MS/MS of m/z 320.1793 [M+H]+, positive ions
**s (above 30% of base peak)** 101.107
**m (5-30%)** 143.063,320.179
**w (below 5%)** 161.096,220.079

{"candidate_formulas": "C11H24F3N3O4 (+0.4 ppm), C17H25N3OS (+0.6 ppm), C16H27ClFNO2 (+1.8 ppm), C14H26FN3O2S (-3.0 ppm), C14H23F6N (-4.5 ppm); 10 CHNOPSFCl formulas within 5 ppm", "formula": "C17H25N3OS", "fragments": "143.063 C6H11N2S+; 101.107 C5H13N2+", "rdbe": "7", "smiles": "CN1CCN(C(=S)NC(=O)c2ccc(C(C)(C)C)cc2)CC1", "instrument": "Orbitrap ID-X", "collision_energy": "NCE 20"}
